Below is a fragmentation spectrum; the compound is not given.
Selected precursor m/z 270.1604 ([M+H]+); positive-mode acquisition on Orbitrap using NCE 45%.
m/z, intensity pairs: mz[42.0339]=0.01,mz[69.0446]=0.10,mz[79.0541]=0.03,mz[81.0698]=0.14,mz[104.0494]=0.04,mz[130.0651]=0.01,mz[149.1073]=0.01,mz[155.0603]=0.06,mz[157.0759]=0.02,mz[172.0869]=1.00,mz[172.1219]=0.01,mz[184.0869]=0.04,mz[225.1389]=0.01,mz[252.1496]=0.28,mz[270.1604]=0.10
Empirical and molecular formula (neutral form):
C16H19N3O
Q: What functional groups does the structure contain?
alcohol; benzene ring; pyrimidine
Structure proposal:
c1cccc(-c2nccc(NC3CCCCC3O)n2)c1
Can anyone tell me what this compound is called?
(1S,2S)-2-[(2-phenylpyrimidin-4-yl)amino]cyclohexan-1-ol
